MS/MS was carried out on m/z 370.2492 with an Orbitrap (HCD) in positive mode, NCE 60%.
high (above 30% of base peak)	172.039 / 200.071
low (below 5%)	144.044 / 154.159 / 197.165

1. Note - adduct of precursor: [M+H]+
2. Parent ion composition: C22H32N3O2+
3. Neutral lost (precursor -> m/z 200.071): C10H22N2
4. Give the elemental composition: C22H31N3O2
5. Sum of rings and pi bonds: 9
6. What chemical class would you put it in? Organoheterocyclic compounds > Indoles and derivatives > Indolecarboxylic acids and derivatives
7. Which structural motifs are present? amide, tertiary amine, benzene ring, indole, piperidine
8. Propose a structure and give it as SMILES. CCCCN1CCC(CNC(=O)c2c3n(c4ccccc24)CCCO3)CC1
9. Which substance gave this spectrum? Piboserod
